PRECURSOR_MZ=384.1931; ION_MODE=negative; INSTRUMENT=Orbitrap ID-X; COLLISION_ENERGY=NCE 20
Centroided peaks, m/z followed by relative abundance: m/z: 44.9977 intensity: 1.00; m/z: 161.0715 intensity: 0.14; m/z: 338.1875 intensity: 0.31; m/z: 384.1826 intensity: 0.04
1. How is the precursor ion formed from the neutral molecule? [M+HCOO]-
2. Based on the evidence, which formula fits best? C20H25N3O2
3. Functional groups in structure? lactam; urea; benzene ring
4. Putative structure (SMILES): O=C(Nc1ccc2c(c1)C(=O)NCC2)NC1CC2CC1C1CCCC21
